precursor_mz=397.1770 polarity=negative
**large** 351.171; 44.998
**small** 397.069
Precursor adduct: [M+HCOO]-
Give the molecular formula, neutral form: C21H24N2O3
Which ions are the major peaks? 351.171 C21H23N2O3-
Which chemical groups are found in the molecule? amide; alcohol; benzene ring
Structural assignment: CC(=O)N1CCc2cc(C(=O)NCC(O)c3cc(C)cc(C)c3)ccc21
Instrument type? Orbitrap ID-X
Collision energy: 15% (normalized)
